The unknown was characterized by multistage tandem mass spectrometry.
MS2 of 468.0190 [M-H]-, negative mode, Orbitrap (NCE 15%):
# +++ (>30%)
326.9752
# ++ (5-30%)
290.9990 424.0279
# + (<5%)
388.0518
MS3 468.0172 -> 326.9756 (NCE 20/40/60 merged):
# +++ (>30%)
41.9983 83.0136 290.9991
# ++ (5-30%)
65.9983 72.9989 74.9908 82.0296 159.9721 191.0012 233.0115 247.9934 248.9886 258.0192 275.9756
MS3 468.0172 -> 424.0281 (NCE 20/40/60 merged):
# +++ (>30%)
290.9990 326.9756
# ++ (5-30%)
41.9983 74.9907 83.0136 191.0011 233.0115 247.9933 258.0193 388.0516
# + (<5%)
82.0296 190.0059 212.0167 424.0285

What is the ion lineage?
C19H16Cl2N3O5S- -(CO2)-> C18H16Cl2N3O3S-
1. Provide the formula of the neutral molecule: C19H17Cl2N3O5S
2. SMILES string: Cc1onc(-c2c(Cl)cccc2Cl)c1C(=O)NC1C(=O)N2C1SC(C)(C)C2C(=O)O
3. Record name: dicloxacillin
